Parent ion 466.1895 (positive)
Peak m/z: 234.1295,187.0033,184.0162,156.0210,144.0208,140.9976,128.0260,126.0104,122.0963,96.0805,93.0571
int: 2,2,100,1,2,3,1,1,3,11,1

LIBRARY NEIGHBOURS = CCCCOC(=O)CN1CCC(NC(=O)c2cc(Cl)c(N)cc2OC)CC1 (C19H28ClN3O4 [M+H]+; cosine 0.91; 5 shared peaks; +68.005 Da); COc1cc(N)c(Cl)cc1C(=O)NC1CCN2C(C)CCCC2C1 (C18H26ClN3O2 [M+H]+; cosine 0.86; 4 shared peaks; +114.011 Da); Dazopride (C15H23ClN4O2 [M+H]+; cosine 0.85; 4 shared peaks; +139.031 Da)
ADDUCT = [M+H]+
CANDIDATE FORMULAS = C23H29ClFN3O4 (-1.8 ppm), C17H32F4N3O3PS (-3.4 ppm), C21H37Cl2N3S2 (+3.5 ppm), C13H33Cl2N9O3S (+3.9 ppm), C19H39Cl2FNO2PS (+4.7 ppm); 108 CHNOPSFCl formulas within 5 ppm
FORMULA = C23H29ClFN3O4
SMILES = COc1cc(N)c(Cl)cc1C(=O)NC1CCN(CCCOc2ccc(F)cc2)CC1OC
NAME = cisapride
INSTRUMENT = Orbitrap ID-X
COLLISION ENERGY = NCE 60%
